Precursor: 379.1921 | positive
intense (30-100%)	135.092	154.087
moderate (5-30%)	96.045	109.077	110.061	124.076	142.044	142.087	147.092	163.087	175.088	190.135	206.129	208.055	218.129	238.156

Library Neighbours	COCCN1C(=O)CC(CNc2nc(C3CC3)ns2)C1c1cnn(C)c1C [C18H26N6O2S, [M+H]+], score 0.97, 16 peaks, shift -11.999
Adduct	[M+H]+
Neutral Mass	378.1838
Formula	C17H26N6O2S
Precursor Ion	C17H27N6O2S+
Fragments	238.156 C12H20N3O2+; 154.087 C8H12NO2+; 142.087 C7H12NO2+; 142.044 C5H8N3S+; 135.092 C8H11N2+
Smiles	CCc1nsc(NCC2CC(=O)N(CCOC)C2c2cnn(C)c2C)n1
Instrument	Bruker timsTOF Pro 2
Collision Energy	40 eV
Ccs	188.1
